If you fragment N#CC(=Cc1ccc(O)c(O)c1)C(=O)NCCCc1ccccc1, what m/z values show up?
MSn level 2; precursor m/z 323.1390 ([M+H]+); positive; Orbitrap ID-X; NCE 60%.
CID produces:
mz            Rel. Int. (%) Ion
91.054        100           C7H7+
104.049       19
105.034       4             C7H5O+
114.034       32            C8H4N+
119.086       2             C9H11+
132.044       36            C8H6NO+
133.028       22            C8H5O2+
136.112       3             C9H14N+
142.029       38            C9H4NO+
160.039       34            C9H6NO2+
161.023       6             C9H5O3+
162.055       4             C9H8NO2+
170.024       24            C10H4NO2+
188.034       14            C10H6NO3+
